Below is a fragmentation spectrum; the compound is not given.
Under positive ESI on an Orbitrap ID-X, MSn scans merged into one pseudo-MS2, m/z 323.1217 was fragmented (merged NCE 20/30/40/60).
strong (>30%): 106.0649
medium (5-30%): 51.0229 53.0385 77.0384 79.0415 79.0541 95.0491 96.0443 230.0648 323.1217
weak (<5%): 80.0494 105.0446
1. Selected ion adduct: [M+H]+
2. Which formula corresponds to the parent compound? C14H13F3N6
3. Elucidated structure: n12nc(N(C)CCc3ccncc3)ccc1nnc2C(F)(F)F
